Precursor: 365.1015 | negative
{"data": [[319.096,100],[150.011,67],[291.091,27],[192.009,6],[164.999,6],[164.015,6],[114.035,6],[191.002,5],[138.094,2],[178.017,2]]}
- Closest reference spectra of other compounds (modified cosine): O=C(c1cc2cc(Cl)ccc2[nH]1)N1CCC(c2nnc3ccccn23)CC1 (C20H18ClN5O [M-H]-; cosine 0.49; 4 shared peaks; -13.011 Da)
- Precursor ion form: [M+HCOO]-
- Mass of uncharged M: 320.1040
- What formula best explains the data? C15H17ClN4O2
- What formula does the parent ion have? C16H18ClN4O4-
- Write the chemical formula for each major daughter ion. 319.096 C15H16ClN4O2-, 191.002 C9H4ClN2O-
- 2D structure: CCC1(NC(=O)c2cn(-c3ccc(Cl)cc3)nn2)CCOC1
- Instrument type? Bruker timsTOF Pro 2
- CE: 20/40/60 eV combined
- CCS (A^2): 185.6
